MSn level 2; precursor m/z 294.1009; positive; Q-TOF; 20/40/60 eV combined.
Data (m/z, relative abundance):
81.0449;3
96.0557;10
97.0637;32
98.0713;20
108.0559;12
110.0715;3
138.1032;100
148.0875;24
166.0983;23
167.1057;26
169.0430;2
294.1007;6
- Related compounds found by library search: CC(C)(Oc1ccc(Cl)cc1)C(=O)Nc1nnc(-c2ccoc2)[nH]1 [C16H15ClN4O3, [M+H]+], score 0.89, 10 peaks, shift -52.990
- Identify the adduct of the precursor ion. [M+H]+
- Monoisotopic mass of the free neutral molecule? 293.0931
- Which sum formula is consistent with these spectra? C14H16ClN3O2
- Write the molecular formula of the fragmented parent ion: C14H17ClN3O2+
- Connectivity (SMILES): Cn1ccc(NC(=O)C(C)(C)Oc2ccc(Cl)cc2)n1
- What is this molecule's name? 2-(4-chlorophenoxy)-2-methyl-N-(1-methyl-1H-pyrazol-3-yl)propanamide
